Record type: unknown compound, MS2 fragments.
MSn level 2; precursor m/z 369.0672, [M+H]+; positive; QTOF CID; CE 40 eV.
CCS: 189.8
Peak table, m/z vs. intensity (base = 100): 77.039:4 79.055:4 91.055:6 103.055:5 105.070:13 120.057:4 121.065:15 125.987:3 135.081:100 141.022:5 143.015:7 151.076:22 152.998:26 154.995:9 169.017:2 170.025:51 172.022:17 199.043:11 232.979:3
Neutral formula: C16H17ClN2O4S
Elucidated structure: COc1cc(C)c(S(=O)(=O)Nc2ccc(C(N)=O)c(Cl)c2)cc1C
